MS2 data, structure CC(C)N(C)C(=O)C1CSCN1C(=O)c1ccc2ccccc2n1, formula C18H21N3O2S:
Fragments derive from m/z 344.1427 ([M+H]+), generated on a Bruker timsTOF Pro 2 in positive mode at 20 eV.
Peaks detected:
below 5%: 128.051; 185.072; 273.052
5-30%: 156.046; 245.057; 344.143
above 30% of base peak: 243.060; 271.054
